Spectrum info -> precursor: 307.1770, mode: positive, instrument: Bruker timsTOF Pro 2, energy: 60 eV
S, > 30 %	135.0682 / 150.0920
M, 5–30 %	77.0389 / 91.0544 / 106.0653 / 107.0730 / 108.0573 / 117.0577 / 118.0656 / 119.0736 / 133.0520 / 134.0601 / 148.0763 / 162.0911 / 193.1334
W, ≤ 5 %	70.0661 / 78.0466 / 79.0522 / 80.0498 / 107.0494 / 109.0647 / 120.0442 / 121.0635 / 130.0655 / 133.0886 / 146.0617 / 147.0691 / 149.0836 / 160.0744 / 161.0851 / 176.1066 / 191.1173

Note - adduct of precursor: [M+H]+. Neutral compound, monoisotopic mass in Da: 306.1692. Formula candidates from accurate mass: C15H22N4O3 (+1.7 ppm), C15H30O2S2 (+3.3 ppm), C13H27N2O4P (-3.7 ppm), C14H26O7 (+6.1 ppm), C15H22F4N2 (-7.1 ppm); 15 CHNOPSFCl formulas within 10 ppm. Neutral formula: C15H22N4O3. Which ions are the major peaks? 150.0920 C9H12NO+, 135.0682 C6H7N4+, 107.0730 C7H9N+. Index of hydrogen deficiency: 7. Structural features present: amide; methoxy; aniline nitrogen; urea; benzene ring; piperazine. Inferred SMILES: CNC(=O)NCC(=O)N1CCN(c2cccc(OC)c2)CC1.
